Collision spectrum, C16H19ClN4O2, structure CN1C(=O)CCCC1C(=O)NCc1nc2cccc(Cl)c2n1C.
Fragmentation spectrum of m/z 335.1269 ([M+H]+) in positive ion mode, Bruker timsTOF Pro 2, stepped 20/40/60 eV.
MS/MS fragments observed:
335.1277 | 75 "C16H20ClN4O2+" / 196.0642 | 6 "C9H11ClN3+" / 179.0376 | 23 "C9H8ClN2+" / 112.0765 | 100 "C6H10NO+" / 84.0809 | 21 "C5H10N+"
